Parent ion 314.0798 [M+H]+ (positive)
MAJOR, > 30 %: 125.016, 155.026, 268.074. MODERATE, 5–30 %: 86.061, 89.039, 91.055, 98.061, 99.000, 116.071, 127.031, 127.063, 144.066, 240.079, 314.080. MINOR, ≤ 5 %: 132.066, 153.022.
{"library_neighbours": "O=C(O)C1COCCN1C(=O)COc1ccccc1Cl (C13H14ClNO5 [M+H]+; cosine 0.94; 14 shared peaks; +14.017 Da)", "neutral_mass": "313.0717", "candidate_formulas": "C14H16ClNO5 (+2.6 ppm), C7H16ClF4N5S (-8.3 ppm), C15H11N3O5 (+8.5 ppm); 58 CHNOPSFCl formulas within 10 ppm", "formula": "C14H16ClNO5", "fragments": "268.074 C13H15ClNO3+, 155.026 C8H8ClO+, 125.016 C7H6Cl+", "groups": "carboxylic acid, amide, benzene ring, morpholine, aryl chloride", "smiles": "Cc1cc(OCC(=O)N2CCOCC2C(=O)O)ccc1Cl", "instrument": "Bruker timsTOF Pro 2", "collision_energy": "20/40/60 eV combined", "ccs": "173.5"}
